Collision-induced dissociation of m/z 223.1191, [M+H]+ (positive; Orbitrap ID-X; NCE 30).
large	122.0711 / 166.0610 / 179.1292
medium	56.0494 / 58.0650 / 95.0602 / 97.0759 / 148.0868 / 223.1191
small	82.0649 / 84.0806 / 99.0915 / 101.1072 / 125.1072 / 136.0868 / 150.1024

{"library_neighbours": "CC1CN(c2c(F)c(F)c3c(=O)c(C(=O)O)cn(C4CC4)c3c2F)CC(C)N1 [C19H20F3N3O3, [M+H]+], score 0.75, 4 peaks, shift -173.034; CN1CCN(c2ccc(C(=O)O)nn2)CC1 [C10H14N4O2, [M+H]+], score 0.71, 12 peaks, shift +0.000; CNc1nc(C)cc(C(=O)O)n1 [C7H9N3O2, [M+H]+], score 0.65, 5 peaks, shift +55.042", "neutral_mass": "222.1117", "formula": "C10H14N4O2", "fragments": "179.1292 C9H15N4+, 166.0610 C7H8N3O2+, 122.0711 C6H8N3+, 97.0759 C5H9N2+, 58.0650 C3H8N+", "groups": "carboxylic acid; tertiary amine; piperazine", "smiles": "CN1CCN(c2cnc(C(=O)O)cn2)CC1"}
